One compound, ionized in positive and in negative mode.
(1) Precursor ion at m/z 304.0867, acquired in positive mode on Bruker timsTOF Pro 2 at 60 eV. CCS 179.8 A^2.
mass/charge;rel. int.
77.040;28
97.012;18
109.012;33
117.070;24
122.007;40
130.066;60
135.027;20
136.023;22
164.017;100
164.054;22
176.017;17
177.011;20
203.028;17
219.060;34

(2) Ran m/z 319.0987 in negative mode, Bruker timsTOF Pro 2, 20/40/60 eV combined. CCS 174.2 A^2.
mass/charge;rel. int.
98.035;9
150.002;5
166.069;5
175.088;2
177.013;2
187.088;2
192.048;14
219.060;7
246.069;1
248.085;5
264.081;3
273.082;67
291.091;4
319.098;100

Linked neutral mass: 320.1060 from 304.0867 as [M+H-NH3]+, 320.1060 from 319.0987 as [M-H]-
{"formula": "C13H16N6O2S", "fragments": "from the [M+H-NH3]+ precursor, 219.060 C11H11N2OS+; 164.054 C9H10NS+; 164.017 C8H6NOS+; 136.023 C7H6NS+; 122.007 C6H4NS+", "smiles": "CC1CCc2c(sc(NC(=O)Cn3cnnn3)c2C(N)=O)C1"}
